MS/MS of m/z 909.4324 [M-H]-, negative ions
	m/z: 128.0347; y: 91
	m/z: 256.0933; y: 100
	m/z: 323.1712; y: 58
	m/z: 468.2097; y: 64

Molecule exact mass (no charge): 910.4396
Neutral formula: C39H62N10O15
The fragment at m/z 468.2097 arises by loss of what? C19H31N5O7
Substructures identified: carboxylic acid, amide, alcohol, primary amine, pyrrolidine
Compound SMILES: CC(=O)NC(CCCCN)C(=O)N1CCCC1C(=O)NC(CO)C(=O)NC(CO)C(=O)N1CCCC1C(=O)N1CCCC1C(=O)NC(CCC(=O)O)C(=O)NC(CCC(N)=O)C(=O)O
Which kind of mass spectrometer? Orbitrap ID-X
Collision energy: 30% (normalized)
